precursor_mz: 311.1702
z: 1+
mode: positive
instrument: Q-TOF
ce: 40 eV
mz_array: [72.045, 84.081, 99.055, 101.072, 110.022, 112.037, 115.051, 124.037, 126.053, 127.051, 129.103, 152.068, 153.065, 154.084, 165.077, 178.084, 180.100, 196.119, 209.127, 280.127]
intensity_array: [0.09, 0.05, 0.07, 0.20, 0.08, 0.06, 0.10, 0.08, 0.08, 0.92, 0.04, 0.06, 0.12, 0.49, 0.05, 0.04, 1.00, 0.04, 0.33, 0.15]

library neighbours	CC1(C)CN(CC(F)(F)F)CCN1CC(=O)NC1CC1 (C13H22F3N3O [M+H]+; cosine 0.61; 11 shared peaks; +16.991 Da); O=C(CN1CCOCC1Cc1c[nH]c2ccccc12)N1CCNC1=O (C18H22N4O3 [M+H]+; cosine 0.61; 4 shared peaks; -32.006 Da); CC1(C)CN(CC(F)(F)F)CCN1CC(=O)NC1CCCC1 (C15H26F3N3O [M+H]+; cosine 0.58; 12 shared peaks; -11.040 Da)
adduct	[M+H]+
formula	C12H21F3N4O2
fragments	280.127 C11H17F3N3O2+, 209.127 C9H16F3N2+, 180.100 C8H13F3N+, 154.084 C6H11F3N+, 127.051 C5H7N2O2+, 115.051 C4H7N2O2+, 101.072 C4H9N2O+, 72.045 C3H6NO+
groups	amide, imide, tertiary amine, urea, piperazine, trifluoromethyl
smiles	CNC(=O)NC(=O)CN1CCN(CC(F)(F)F)CC1(C)C
